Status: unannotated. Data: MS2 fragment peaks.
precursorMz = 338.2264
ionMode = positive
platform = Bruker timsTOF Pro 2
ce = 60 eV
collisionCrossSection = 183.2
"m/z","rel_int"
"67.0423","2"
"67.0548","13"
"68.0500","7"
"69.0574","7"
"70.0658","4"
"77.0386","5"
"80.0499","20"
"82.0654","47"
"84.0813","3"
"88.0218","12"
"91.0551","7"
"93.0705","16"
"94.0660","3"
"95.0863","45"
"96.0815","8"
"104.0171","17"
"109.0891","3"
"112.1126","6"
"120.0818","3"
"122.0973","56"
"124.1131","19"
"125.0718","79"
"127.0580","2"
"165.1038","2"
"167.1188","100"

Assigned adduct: [M+H]+. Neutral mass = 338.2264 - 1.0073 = 337.2191 Da.
Formula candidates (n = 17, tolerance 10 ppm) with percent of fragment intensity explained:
C18H31N3OS +1.0 ppm, 100%
C23H28FN -4.3 ppm, 56%
C20H32ClNO +5.6 ppm, 57%
C19H32NO2P +6.1 ppm, 57%
C18H28FN3O2 +7.6 ppm, 94%
Only C18H31N3OS explains m/z 104.0171, assigning it to C3H6NOS+; C18H28FN3O2 does not.
Note: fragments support C18H31N3OS best. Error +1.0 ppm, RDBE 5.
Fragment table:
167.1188 C9H15N2O+, loss of C9H17NS
125.0718 C6H9N2O+, loss of C12H23NS
122.0973 C8H12N+, loss of C10H20N2OS
95.0863 C7H11+, loss of C11H21N3OS
82.0654 C5H8N+, loss of C13H24N2OS
Proposed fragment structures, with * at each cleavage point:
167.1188 *C(=O)NCC1CCN(C2CC2)C1
125.0718 *C(=O)NCC1CCN(*)C1
122.0973 *CC1CCN(C2CC2)C1
95.0863 *CC1(*)CCCCC1
Candidate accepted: O=C(NCC1CCN(C2CC2)C1)N1CCSC2(CCCCC2)C1, C18H31N3OS.
